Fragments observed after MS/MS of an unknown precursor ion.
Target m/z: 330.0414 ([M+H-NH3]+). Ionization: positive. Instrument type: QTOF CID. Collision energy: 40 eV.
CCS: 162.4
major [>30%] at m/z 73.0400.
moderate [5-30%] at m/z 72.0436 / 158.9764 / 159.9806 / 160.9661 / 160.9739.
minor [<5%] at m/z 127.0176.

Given [M+H-NH3]+, one obtains M = 330.0414 + 16.0193 = 346.0607 Da.
A 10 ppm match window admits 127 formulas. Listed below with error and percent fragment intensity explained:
C8H13ClF2N6O5 +0.8 ppm, 100%
C9H17ClF2N6S2 -1.7 ppm, 100%
C10H15N6O4PS -1.8 ppm, 100%
C13H16Cl2N4O3 +2.1 ppm, 100%
Parsimony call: C13H16Cl2N4O3 (+2.1 ppm, RDBE 7) beats C8H13ClF2N6O5, which covers the fragments equally but needs more heteroatom kinds.
Interpretation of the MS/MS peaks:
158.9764 C7H5Cl2+, loss of C6H9N3O3
73.0400 C2H5N2O+, loss of C11H9Cl2NO2
72.0436 C3H6NO+, loss of C10H8Cl2N2O2
Fragments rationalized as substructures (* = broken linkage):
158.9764 *Cc1ccc(Cl)cc1Cl
72.0436 *C(=O)NC(*)C
Verdict: 2-({[1-(2,4-dichlorophenyl)propan-2-yl]carbamoyl}amino)propanediamide, formula C13H16Cl2N4O3, SMILES CC(Cc1ccc(Cl)cc1Cl)NC(=O)NC(C(N)=O)C(N)=O.
Mirror-image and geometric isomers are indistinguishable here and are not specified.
